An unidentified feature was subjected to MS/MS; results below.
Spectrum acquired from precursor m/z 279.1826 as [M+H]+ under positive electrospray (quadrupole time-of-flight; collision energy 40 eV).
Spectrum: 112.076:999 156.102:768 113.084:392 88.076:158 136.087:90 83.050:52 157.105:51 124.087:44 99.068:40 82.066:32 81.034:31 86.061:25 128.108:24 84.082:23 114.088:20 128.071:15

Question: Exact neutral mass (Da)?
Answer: 278.1743
Question: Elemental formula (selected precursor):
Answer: C14H23N4O2+
Question: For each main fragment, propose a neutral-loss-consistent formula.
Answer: 156.102 C8H14NO2+, 136.087 C7H10N3+, 124.087 C6H10N3+, 112.076 C6H10NO+, 88.076 C4H10NO+, 83.050 C5H7O+, 82.066 C5H8N+, 81.034 C5H5O+
Question: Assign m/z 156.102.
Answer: C8H14NO2+
Question: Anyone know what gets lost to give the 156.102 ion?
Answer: C6H9N3
Question: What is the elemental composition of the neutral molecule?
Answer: C14H22N4O2
Question: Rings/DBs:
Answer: 6
Question: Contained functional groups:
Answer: tertiary amine, morpholine
Question: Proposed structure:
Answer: C(c1nnc(C2CC2)n1C)N1CCOCC12CCOC2
Question: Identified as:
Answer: 6-[(5-cyclopropyl-4-methyl-4H-1,2,4-triazol-3-yl)methyl]-2,9-dioxa-6-azaspiro[4.5]decane
